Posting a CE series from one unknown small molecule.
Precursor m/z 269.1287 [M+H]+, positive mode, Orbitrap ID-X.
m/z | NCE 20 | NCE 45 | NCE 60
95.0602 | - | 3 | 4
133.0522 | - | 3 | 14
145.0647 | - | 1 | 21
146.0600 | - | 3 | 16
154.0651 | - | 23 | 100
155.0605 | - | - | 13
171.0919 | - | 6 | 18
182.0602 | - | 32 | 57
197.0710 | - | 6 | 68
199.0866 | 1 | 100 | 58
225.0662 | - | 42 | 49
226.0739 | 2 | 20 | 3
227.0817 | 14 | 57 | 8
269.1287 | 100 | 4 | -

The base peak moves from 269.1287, C16H17N2O2+, at the lowest energy to 154.0651, C11H8N+, at the highest.
Elemental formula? C16H16N2O2. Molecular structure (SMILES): CC(C)Oc1ccccc1-c1cnc2c(c1)CC(=O)N2.
